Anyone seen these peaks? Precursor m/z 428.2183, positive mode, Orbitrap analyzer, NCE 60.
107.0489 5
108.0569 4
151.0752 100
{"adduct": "[M+H]+", "formula": "C23H29N3O5", "precursor_ion": "C23H30N3O5+", "fragments": "151.0752 C9H11O2+; 108.0569 C7H8O+; 107.0489 C7H7O+", "diagnostic_ions": "107.0489 = hydroxybenzyl", "smiles": "CCOc1ccc(N2CC(CNC(=O)NCc3ccc(OC)c(OC)c3)CC2=O)cc1"}
